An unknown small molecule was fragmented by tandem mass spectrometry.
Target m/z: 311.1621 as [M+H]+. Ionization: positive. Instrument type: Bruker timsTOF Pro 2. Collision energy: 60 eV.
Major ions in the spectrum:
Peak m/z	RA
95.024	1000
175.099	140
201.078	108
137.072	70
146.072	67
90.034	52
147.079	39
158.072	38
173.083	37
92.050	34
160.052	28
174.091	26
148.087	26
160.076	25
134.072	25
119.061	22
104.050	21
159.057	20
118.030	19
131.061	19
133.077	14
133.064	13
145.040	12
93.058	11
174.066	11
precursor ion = C16H19N6O+
fragments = 201.078 C10H9N4O+, 175.099 C9H11N4+, 95.024 C4H3N2O+
formula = C16H18N6O
rdbe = 11
smiles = CCCn1cc(C(=O)Nc2cccc(-c3nncn3C)c2)cn1
